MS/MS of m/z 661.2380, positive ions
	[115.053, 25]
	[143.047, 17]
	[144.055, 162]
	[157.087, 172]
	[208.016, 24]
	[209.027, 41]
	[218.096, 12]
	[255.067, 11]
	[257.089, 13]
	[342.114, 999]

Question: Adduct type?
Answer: [2M+Na]+
Question: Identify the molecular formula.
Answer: C17H21NO3S
Question: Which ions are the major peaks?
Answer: 342.114 C17H21NNaO3S+; 144.055 C8H9NaO+
Question: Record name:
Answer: N-(2-ethyl-6-methylphenyl)-2-methoxy-5-methylbenzene-1-sulfonamide
Question: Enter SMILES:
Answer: c1(C)ccc(OC)c(S(=O)(=O)Nc2c(C)cccc2CC)c1
Question: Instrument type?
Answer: Bruker timsTOF Pro 2
Question: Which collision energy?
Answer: 60 eV
Question: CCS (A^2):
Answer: 246.1
